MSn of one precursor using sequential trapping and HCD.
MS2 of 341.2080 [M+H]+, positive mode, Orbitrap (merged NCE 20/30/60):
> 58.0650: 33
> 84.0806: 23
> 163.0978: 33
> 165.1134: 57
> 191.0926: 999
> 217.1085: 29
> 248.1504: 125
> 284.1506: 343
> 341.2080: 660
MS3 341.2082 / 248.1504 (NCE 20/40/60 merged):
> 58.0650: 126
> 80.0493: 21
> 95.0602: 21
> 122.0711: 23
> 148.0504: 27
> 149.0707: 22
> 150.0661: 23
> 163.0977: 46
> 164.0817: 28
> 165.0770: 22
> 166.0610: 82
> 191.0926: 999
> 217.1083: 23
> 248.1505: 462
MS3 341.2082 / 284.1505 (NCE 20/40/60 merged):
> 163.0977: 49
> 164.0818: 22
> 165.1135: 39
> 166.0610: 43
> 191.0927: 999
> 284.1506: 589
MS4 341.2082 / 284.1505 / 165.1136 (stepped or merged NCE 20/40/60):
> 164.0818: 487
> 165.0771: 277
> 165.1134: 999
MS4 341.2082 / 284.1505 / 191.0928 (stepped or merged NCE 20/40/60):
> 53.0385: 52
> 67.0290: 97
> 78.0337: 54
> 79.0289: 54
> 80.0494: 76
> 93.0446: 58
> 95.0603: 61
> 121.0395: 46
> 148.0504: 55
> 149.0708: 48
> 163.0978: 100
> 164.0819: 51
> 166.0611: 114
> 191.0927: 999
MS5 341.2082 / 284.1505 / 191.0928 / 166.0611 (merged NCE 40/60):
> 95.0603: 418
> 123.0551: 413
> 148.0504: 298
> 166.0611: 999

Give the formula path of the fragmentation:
C18H25N6O+, minus C6H7N gives C12H18N5O+
C18H25N6O+, minus C3H7N gives C15H18N5O+, minus C7H5NO gives C8H13N4+
C18H25N6O+, minus C3H7N gives C15H18N5O+, minus C6H7N gives C9H11N4O+
Q: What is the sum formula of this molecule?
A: C18H24N6O
Q: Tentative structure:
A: Cc1nc(N2CCN(C)CC2)nc(C)c1NC(=O)Nc1ccccc1
